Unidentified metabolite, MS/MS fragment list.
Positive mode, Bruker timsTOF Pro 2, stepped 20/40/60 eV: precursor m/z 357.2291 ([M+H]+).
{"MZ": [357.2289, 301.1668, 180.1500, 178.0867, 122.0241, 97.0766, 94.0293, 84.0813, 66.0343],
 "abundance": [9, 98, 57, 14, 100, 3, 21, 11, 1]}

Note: [M+H]+ assumed; M = 357.2291 - 1.0073 = 356.2218 Da.
formula_candidates=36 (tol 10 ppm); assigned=C20H28N4O2; error=+1.7 ppm; rdbe=9
Interpreting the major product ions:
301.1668 C16H21N4O2+, loss of butene (C4H8)
180.1500 C10H18N3+, loss of C10H11NO2
178.0867 C10H12NO2+, loss of C10H17N3
122.0241 C6H4NO2+, loss of C14H25N3
97.0766 C5H9N2+, loss of C15H20N2O2
94.0293 C5H4NO+, loss of C15H25N3O
84.0813 C5H10N+, loss of C15H19N3O2; tetrahydropyridinium (piperidine type)
Parts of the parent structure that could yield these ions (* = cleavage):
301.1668 *Oc1ncccc1C(=O)N1CCC(c2cnn(CC)c2)CC1
180.1500 *N1CCC(c2cnn(CC)c2)CC1
178.0867 *C(=O)c1cccnc1OCC(C)C
122.0241 *Oc1ncccc1C(*)=O
The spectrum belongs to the C20H28N4O2 compound CCn1cc(C2CCN(C(=O)c3cccnc3OCC(C)C)CC2)cn1.
